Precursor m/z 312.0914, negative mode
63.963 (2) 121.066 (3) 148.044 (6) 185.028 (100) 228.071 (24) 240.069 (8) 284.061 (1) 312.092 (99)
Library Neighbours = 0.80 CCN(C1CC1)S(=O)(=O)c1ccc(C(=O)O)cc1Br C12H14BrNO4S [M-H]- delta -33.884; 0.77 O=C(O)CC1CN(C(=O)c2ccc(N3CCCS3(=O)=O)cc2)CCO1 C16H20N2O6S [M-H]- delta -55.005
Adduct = [M-H]-
Formula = C14H19NO5S
Smiles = CCOc1cccc(S(=O)(=O)N(CC)C2(C(=O)O)CC2)c1
Instrument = Bruker timsTOF Pro 2
Collision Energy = 20 eV
Ccs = 167.1
